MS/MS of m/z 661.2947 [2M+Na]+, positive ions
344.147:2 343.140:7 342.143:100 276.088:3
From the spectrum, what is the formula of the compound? C16H21N3O4
Which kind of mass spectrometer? Bruker timsTOF Pro 2
Collision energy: 20 eV
Collision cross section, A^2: 238.0
